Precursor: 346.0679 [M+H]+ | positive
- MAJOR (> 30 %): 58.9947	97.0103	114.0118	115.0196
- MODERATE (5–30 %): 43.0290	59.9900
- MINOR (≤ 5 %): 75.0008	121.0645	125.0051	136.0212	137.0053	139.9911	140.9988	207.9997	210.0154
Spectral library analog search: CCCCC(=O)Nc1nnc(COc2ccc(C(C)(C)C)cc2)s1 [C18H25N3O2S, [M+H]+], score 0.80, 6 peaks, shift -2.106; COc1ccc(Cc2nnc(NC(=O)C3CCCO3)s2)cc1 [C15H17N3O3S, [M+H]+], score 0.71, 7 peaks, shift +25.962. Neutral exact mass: 345.0606. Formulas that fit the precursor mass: C16H15N3O2S2 (+0.2 ppm), C12H12FN3O8 (-0.6 ppm), C21H9F2NO2 (+1.4 ppm), C8H16F4NO7P (+1.7 ppm), C18H10F3NO3 (-1.9 ppm); 53 CHNOPSFCl formulas within 5 ppm. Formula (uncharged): C16H15N3O2S2. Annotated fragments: 115.0196 C3H5N3S+; 114.0118 C3H4N3S+; 97.0103 C5H5S+. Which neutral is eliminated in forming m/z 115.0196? C13H11O2S. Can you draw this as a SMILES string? Cc1ccc(OCc2nnc(NC(=O)Cc3cccs3)s2)cc1. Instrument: Orbitrap ID-X. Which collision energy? NCE 60.
